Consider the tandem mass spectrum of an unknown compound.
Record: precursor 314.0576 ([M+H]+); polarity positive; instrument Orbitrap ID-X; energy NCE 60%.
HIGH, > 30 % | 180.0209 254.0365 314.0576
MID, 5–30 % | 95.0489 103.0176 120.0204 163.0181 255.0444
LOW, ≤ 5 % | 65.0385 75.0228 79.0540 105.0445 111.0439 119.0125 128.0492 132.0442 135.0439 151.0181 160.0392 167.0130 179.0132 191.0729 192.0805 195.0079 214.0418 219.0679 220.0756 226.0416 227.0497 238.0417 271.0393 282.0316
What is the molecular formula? C17H12ClNO3. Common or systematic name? methyl 4-[(7-chloro-4-quinolinyl)oxy]benzoate. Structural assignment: COC(=O)c1ccc(Oc2ccnc3cc(Cl)ccc23)cc1.
